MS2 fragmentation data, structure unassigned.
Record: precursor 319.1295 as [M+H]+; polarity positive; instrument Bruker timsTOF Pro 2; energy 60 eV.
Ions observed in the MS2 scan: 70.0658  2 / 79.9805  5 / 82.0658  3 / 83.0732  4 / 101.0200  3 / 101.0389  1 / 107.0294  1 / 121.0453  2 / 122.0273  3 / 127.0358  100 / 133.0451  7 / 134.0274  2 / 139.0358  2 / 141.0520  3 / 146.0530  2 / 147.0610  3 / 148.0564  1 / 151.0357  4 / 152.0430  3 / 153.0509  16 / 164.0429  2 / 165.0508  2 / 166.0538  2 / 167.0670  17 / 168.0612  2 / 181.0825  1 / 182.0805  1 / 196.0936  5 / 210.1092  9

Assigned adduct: [M+H]+. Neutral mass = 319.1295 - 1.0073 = 318.1222 Da.
Taking C14H20F2N2O2S from the 56 candidates at 10 ppm (+2.7 ppm error, RDBE 5).
Formulas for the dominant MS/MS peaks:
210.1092 C12H14F2N+, loss of C2H7NO2S
167.0670 C10H9F2+, loss of C4H12N2O2S
153.0509 C9H7F2+, loss of C5H14N2O2S
133.0451 C9H6F+, loss of C5H15FN2O2S
127.0358 C7H5F2+, loss of C7H16N2O2S
Bond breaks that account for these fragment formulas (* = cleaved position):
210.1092 *CN1CCCC(c2cc(F)ccc2F)C1
127.0358 *C(*)c1cc(F)ccc1F
Spectrum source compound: NS(=O)(=O)CCCN1CCCC(c2cc(F)ccc2F)C1, C14H20F2N2O2S.
